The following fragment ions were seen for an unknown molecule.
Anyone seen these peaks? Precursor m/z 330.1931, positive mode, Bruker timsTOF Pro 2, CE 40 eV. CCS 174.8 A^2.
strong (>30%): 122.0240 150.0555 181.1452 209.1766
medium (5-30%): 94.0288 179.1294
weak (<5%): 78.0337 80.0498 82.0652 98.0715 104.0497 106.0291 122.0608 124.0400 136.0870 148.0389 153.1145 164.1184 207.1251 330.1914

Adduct [M+H]+ -> M = 330.1931 - 1.0073 = 329.1858 Da
Elemental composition C17H23N5O2 (+2.0 ppm, RDBE 9), picked from 26 formulas within 10 ppm.
Assign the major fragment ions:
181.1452 C9H17N4+, loss of C8H7NO2
179.1294 C9H15N4+, loss of C8H9NO2
150.0555 C8H8NO2+, loss of C9H16N4
122.0240 C6H4NO2+, loss of C11H20N4
94.0288 C5H4NO+, loss of C12H20N4O
Substructures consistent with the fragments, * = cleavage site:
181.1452 *N1CCC(c2nncn2CC)CC1
179.1294 *N1CCC(c2nncn2CC)CC1
150.0555 *C(=O)c1cccnc1OCC
122.0240 *Oc1ncccc1C(*)=O
The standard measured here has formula C17H23N5O2 and structure CCOc1ncccc1C(=O)N1CCC(c2nncn2CC)CC1.
